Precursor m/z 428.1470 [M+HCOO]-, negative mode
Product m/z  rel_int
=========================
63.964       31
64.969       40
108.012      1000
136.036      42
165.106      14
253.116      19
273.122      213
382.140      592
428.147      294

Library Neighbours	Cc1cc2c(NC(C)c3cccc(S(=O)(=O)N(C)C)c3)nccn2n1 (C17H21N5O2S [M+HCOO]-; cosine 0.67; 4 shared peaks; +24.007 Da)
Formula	C15H24F3N3O3S
Fragments	382.140 C15H23F3N3O3S-, 273.122 C13H16F3N2O-, 108.012 C2H6NO2S-, 64.969 HO2S-, 63.964 O2S-
Smiles	CN(C)S(=O)(=O)C1CN(C(=O)NCC2=CCCCC2)CC1C(F)(F)F
Instrument	Bruker timsTOF Pro 2
Collision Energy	stepped 20/40/60 eV
Ccs	191.0
